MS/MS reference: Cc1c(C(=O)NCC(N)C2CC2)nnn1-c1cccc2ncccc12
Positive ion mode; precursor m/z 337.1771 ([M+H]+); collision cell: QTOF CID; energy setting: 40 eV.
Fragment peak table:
strong (>30%): 169.077 181.077 209.071
medium (5-30%): 128.050 [C9H6N+] 154.066 179.061 183.092
weak (<5%): 168.069 180.068
Collision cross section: 191.7
